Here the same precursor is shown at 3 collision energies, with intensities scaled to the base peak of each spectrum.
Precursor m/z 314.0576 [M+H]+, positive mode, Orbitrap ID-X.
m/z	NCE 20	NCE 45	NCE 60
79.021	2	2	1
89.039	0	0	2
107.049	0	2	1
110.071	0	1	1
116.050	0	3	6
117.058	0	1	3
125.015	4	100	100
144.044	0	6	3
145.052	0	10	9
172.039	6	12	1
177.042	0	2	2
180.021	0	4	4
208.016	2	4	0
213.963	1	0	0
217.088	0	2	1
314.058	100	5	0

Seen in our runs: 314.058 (C17H13ClNO3+) tops the low-energy scan, 125.015 (C7H6Cl+) tops the high-energy scan.
Question: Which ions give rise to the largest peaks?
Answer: 172.039 C10H6NO2+, 125.015 C7H6Cl+
Question: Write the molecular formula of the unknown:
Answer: C17H12ClNO3
Question: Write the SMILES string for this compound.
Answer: O=C(OCc1ccc(Cl)cc1)c1cc(=O)[nH]c2ccccc12
